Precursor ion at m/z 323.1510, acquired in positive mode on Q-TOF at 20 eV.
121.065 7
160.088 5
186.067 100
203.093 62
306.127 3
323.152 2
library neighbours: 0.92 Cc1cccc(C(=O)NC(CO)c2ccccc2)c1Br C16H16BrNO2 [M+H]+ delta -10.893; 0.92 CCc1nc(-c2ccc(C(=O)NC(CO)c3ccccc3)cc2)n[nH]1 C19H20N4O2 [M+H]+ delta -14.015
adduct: [M+H]+
neutral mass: 322.1430
candidate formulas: C18H18N4O2 (+2.3 ppm), C13H24FN2O4P (-6.4 ppm), C15H28ClO3P (-8.5 ppm); 39 CHNOPSFCl formulas within 10 ppm
formula: C18H18N4O2
rdbe: 12
smiles: Cn1cnc(-c2ccc(C(=O)NC(CO)c3ccccc3)cc2)n1
